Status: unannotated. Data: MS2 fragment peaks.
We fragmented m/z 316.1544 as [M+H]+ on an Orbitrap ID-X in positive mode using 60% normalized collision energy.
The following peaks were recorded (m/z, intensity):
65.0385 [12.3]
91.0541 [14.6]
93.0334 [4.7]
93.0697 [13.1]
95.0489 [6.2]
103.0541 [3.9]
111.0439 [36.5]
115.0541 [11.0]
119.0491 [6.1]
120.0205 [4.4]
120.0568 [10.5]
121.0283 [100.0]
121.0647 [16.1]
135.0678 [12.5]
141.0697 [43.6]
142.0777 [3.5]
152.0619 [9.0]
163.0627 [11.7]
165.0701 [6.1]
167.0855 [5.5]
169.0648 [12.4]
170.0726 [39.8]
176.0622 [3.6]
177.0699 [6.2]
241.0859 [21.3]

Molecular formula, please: C18H21NO4. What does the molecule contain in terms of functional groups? amide; methoxy; benzene ring. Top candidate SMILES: O(CCOc1cccc(C(=O)NCCOC)c1)c1ccccc1. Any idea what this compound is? N-(2-methoxyethyl)-3-(2-phenoxyethoxy)benzamide.
